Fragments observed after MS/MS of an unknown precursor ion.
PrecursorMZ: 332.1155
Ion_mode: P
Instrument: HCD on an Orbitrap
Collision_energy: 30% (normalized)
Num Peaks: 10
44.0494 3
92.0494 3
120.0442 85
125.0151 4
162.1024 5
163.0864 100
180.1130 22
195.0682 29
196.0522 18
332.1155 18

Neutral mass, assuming [M+H]+: 332.1155 - 1.0073 = 331.1082 Da.
Formula: C17H18ClN3O2, -1.6 ppm, RDBE 10 (one of 26 candidates at 5 ppm).
Assigned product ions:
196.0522 C10H11ClNO+, loss of C7H8N2O
195.0682 C10H12ClN2+, loss of C7H7NO2
180.1130 C9H14N3O+, loss of C8H5ClO
163.0864 C9H11N2O+, loss of C8H8ClNO
120.0442 C7H6NO+, loss of C10H13ClN2O
Solution: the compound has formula C17H18ClN3O2 and SMILES c1(CC(=O)NCCNC(=O)c2ccc(C)nc2)ccc(Cl)cc1.
